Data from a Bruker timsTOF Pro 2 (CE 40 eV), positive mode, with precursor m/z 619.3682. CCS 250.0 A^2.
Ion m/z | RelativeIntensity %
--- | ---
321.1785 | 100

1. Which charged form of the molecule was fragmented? [2M+Na]+
2. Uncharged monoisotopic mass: 298.1893
3. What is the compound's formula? C15H26N2O4
4. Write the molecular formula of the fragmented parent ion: C30H52N4NaO8+
5. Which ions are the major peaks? 321.1785 C15H26N2NaO4+
